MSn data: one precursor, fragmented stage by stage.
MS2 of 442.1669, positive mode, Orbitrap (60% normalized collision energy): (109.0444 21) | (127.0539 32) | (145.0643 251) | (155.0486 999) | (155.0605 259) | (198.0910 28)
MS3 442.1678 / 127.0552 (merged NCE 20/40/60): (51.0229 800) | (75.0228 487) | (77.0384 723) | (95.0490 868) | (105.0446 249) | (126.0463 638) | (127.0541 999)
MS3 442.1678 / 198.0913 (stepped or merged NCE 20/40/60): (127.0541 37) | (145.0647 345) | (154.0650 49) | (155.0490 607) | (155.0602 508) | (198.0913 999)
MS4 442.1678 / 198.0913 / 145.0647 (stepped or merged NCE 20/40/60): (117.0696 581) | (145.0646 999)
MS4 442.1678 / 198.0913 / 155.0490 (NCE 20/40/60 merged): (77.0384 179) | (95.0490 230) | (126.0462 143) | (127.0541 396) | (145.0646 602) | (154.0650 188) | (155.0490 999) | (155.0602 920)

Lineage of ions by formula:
C25H21FN5O2+, minus C12H9FN4O gives C13H12NO+, minus C3H3N gives C10H9O+
C25H21FN5O2+, minus C12H9FN4O gives C13H12NO+, minus C2H5N gives C11H7O+
Q: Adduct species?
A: [M+H]+
Q: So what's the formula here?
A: C25H20FN5O2
Q: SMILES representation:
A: C(CNC(=O)c1cccc2ccccc12)n1ncc2c(=O)n(Cc3ccc(F)cc3)cnc21
